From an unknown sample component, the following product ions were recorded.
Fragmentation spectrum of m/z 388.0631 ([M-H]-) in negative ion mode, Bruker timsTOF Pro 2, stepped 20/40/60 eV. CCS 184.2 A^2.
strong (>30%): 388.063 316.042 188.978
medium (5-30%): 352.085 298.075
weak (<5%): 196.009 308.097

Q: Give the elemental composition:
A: C16H20ClNO6S
Q: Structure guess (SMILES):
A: CS(=O)(=O)c1ccc(Cl)c(C(=O)N(CCC(=O)O)C2CCOCC2)c1
Q: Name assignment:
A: 3-[1-(2-chloro-5-methanesulfonylphenyl)-N-(oxan-4-yl)formamido]propanoic acid
